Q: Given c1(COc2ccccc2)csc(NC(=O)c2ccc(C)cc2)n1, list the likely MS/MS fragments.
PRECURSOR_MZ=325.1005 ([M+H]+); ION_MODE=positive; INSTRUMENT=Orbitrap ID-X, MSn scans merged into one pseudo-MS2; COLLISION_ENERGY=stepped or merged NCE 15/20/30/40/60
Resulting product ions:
# DOMINANT (>30%)
65.0385 [C5H5+] 91.0541 [C7H7+] 119.0490 [C8H7O+] 231.0587 [C12H11N2OS+]
# INTERMEDIATE (5-30%)
109.0647 [C7H9O+] 119.0600
# MINOR (<5%)
41.0386 51.0229 63.0228 [C5H3+] 204.0477 325.1007 [C18H17N2O2S+]
